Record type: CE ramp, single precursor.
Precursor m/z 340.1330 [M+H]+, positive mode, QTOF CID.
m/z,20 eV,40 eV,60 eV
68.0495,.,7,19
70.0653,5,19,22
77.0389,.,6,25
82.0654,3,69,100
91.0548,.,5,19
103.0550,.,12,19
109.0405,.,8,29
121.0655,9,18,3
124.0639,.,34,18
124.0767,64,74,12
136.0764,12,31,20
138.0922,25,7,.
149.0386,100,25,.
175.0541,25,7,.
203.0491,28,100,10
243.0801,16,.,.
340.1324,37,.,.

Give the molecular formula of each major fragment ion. 243.0801 C10H15N2O3S+, 138.0922 C8H12NO+, 136.0764 C8H10NO+, 124.0767 C7H10NO+, 124.0639 C6H8N2O+, 121.0655 C8H9O+, 103.0550 C8H7+, 91.0548 C7H7+. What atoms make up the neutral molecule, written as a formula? C15H21N3O4S. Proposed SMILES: c1(C(C)NS(=O)(=O)N2CCCC2c2ccco2)c(C)noc1C.
